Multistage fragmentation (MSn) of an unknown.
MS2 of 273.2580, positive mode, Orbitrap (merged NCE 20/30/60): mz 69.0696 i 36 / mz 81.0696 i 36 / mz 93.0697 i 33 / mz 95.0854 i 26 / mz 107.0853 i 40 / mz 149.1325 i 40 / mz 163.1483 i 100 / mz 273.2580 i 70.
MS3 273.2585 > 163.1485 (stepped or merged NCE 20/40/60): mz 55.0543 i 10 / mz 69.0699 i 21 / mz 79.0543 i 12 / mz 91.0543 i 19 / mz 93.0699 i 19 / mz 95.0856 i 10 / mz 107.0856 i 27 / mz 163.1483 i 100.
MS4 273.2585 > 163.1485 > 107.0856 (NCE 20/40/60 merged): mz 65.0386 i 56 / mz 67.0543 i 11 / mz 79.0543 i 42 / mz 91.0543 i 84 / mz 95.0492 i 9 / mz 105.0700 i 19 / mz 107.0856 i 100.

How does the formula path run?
C20H33+ -(C8H14)-> C12H19+ -(C4H8)-> C8H11+
- Note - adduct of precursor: [M+H-2H2O]+
- Formula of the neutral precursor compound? C20H36O2
- Pathway, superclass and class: Terpenoids / Diterpenoids
- Molecular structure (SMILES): C=CC(C)(O)CCC1C(C)(O)CCC2C(C)(C)CCCC21C
- Assigned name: Sclareol
